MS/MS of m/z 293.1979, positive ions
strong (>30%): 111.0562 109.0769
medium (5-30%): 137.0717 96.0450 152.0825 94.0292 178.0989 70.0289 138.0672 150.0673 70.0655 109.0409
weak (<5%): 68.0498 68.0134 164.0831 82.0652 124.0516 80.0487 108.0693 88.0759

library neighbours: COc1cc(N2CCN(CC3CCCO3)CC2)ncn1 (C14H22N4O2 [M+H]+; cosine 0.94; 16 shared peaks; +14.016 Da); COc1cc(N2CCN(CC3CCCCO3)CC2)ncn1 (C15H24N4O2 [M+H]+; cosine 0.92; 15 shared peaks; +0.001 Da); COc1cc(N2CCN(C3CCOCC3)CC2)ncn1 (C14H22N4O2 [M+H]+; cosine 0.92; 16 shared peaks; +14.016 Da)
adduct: [M+H]+
neutral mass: 292.1899
formula: C15H24N4O2
fragments: 178.0989 C9H12N3O+, 152.0825 C7H10N3O+, 137.0717 C7H9N2O+, 111.0562 C5H7N2O+, 109.0769 C6H9N2+, 96.0450 C5H6NO+, 94.0292 C5H4NO+, 70.0289 C3H4NO+
groups: methoxy; tertiary amine; piperazine; pyrimidine
smiles: COc1cc(N2CCN(CCOC3CCC3)CC2)ncn1
instrument: Bruker timsTOF Pro 2
collision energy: 60 eV
ccs: 175.5
